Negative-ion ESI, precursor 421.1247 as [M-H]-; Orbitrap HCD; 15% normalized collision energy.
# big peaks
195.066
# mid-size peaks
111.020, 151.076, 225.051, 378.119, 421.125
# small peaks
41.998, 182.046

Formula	C19H22N2O9
Fragments	225.051 C9H9N2O5-; 195.066 C10H11O4-; 111.020 C4H3N2O2-
Diagnostic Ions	41.998 = cyanate
Np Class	Carbohydrates > Nucleosides > Pyrimidine nucleos(t)ides
Name	kipukasin D
Smiles	COc1cc(C)c(C(=O)OC2C(CO)OC(n3ccc(=O)[nH]c3=O)C2O)c(OC)c1
Reported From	Aspergillus versicolor
